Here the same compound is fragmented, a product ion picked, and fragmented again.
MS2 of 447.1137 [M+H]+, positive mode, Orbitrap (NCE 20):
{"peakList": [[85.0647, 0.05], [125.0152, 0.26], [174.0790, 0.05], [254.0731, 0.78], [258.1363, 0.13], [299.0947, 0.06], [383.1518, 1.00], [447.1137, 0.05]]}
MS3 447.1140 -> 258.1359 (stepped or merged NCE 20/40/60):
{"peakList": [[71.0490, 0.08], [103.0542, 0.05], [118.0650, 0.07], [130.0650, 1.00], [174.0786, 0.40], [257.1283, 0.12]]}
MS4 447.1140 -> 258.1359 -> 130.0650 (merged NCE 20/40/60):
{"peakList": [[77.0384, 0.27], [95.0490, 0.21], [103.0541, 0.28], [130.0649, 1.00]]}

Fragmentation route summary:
C22H24ClN2O4S+ -(C7H6ClO2S)-> C15H18N2O2+ -(C6H10NO2)-> C9H8N+
- Molecular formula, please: C22H23ClN2O4S
- Report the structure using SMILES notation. O=C(Cn1cc(S(=O)(=O)Cc2ccccc2Cl)c2ccccc21)NCC1CCCO1
